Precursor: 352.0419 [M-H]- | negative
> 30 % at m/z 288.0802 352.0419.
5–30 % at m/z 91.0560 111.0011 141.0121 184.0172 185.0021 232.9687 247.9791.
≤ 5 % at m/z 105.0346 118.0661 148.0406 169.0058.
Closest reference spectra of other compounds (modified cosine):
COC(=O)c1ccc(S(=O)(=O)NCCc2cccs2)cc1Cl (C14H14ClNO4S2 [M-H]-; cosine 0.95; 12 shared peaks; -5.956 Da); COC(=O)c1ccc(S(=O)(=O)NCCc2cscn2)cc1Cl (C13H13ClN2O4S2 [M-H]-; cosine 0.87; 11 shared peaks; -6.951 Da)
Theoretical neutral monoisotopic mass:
353.0489
Formula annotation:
C16H16ClNO4S
Annotate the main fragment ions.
232.9687 C8H6ClO4S-, 111.0011 C6H4Cl-, 91.0560 C7H7-
Which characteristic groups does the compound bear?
ester; methoxy; sulfonamide; benzene ring; aryl chloride
Any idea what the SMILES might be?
COC(=O)c1ccc(S(=O)(=O)NCCc2ccccc2)cc1Cl
Instrument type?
Bruker timsTOF Pro 2
Which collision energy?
20/40/60 eV combined
CCS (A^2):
182.3
